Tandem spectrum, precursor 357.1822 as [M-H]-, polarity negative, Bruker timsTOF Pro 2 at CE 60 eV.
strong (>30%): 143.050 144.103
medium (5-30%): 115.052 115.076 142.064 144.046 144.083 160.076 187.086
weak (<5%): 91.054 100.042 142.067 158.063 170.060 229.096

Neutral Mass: 358.1893
Precursor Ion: C20H25N2O4-
Fragments: 160.076 C10H10NO-, 144.103 C7H14NO2-, 144.083 C10H10N-, 144.046 C9H6NO-, 143.050 C10H7O-, 142.064 C7H10O3-, 115.076 C6H11O2-, 100.042 C4H6NO2-
Formula: C20H26N2O4
Rdbe: 9
Groups: carboxylic acid; amide; benzene ring
Smiles: CC(=O)N1C=Cc2ccccc2C1CC(=O)NCC(CC(C)C)C(=O)O
Name: 2-{[2-(2-acetyl-1,2-dihydroisoquinolin-1-yl)acetamido]methyl}-4-methylpentanoic acid
